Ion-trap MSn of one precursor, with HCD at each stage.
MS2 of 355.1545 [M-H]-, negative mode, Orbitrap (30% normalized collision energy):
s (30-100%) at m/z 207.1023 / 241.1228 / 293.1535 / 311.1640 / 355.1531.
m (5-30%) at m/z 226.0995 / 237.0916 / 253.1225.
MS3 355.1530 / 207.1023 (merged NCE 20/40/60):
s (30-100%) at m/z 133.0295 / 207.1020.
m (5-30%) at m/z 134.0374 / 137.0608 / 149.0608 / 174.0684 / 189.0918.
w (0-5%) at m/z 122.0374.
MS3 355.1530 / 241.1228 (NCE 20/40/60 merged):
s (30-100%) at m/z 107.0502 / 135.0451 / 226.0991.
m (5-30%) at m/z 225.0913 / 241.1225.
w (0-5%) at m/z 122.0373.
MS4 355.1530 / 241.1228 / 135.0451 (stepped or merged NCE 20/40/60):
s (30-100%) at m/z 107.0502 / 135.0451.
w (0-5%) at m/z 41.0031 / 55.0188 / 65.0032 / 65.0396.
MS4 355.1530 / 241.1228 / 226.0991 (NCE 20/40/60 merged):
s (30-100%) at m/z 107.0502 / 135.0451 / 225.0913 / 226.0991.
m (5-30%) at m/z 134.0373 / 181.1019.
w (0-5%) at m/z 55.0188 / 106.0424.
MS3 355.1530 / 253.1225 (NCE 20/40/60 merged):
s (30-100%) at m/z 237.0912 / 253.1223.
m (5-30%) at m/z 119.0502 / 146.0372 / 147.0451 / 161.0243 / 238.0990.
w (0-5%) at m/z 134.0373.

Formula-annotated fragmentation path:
C21H23O5-, minus C9H8O2 gives C12H15O3-
C21H23O5-, minus C5H6O3 gives C16H17O2-, minus C8H10 gives C8H7O2-
C21H23O5-, minus C5H6O3 gives C16H17O2-, minus CH3 gives C15H14O2-
C21H23O5-, minus C4H6O3 gives C17H17O2-
1. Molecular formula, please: C21H24O5
2. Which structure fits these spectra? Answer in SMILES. COc1cc(CCc2ccccc2)c(C(=O)O)c2c1CC(C(C)(C)O)O2
